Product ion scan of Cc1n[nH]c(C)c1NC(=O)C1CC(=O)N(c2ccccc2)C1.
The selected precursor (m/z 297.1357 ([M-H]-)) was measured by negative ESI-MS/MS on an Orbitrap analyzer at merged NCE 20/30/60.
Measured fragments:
- 297.1359 (112) (C16H17N4O2-)
- 204.0770 (31) (C10H10N3O2-)
- 192.0772 (1000) (C9H10N3O2-)
- 164.0822 (142) (C8H10N3O-)
- 136.0510 (53) (C6H6N3O-)
- 110.0718 (51) (C5H8N3-)
- 82.0293 (90) (C4H4NO-)
- 70.0293 (42) (C3H4NO-)
